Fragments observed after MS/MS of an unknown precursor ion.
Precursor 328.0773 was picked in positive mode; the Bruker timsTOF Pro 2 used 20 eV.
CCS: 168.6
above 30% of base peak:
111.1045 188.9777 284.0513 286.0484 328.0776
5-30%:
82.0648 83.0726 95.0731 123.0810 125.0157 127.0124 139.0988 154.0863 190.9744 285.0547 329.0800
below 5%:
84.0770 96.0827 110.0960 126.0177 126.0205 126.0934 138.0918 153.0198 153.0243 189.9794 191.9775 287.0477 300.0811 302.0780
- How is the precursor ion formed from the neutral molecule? [M+H-NH3]+
- Best-fit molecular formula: C15H21ClN2O3S
- Putative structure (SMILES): Cc1cc(Cl)ccc1S(=O)(=O)N1CCCC(CC(N)=O)CC1
